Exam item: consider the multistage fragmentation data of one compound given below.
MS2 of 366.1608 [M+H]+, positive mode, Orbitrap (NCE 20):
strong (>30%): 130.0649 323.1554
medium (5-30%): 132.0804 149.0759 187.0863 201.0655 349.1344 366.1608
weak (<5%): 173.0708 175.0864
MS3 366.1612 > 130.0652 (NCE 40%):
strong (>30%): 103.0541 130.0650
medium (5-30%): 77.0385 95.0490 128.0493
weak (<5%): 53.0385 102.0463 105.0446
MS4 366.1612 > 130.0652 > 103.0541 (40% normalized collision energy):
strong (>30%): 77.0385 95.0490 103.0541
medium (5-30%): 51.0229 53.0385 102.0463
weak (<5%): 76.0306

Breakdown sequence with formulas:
C21H21FN3O2+ -(C12H13FN2O2)-> C9H8N+ -(CHN)-> C8H7+
{"formula": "C21H20FN3O2", "smiles": "NC(=O)c1cn(CC(=O)N2CCCC2c2ccc(F)cc2)c2ccccc12"}
